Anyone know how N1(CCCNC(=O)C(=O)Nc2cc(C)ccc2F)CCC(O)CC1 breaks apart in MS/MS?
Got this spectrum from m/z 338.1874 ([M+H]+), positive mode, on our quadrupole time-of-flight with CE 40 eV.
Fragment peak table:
86.0613:14 C4H8NO+; 98.0971:38 C6H12N+; 126.0722:16 C7H9FN+; 152.0516:24 C8H7FNO+; 167.1183:62 C9H15N2O+; 185.1294:100 C9H17N2O2+
209.0728:21 C10H10FN2O2+; 237.1041:63 C12H14FN2O2+
Ion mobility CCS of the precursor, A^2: 185.1
